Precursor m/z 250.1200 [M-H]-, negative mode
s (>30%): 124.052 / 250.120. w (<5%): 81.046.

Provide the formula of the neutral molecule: C12H17N3O3. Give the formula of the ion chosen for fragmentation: C12H16N3O3-. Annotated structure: Cc1cc(NC(=O)CC2CCCCO2)nc(=O)[nH]1. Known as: N-(6-methyl-2-oxo-1,2-dihydropyrimidin-4-yl)-2-(oxan-2-yl)acetamide. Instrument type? Bruker timsTOF Pro 2. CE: 20 eV. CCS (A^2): 163.8.
